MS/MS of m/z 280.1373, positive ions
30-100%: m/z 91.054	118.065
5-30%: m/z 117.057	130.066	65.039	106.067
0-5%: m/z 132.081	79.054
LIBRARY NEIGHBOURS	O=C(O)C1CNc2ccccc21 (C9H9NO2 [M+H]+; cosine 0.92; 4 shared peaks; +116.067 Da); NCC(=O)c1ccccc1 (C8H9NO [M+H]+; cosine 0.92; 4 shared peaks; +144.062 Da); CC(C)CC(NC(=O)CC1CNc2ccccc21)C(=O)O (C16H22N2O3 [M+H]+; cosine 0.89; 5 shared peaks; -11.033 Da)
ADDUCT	[M+H-CH3OH]+
FORMULA	C16H25NO3S
FRAGMENTS	130.066 C9H8N+; 118.065 C8H8N+; 117.057 C8H7N+; 91.054 C7H7+; 65.039 C5H5+
SMILES	COC(CNc1ccccc1CS(C)(=O)=O)C1CCCC1
INSTRUMENT	Bruker timsTOF Pro 2
COLLISION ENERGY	60 eV
CCS	165.7
